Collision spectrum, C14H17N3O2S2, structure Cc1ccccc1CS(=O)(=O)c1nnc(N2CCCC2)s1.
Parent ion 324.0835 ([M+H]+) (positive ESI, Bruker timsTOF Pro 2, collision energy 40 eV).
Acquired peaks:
77.039 / 5 [C6H5+]
79.055 / 4 [C6H7+]
97.076 / 8
102.038 / 15
103.055 / 5 [C8H7+]
105.070 / 100 [C8H9+]
114.038 / 7
156.060 / 2 [C6H10N3S+]
168.059 / 3
260.122 / 9
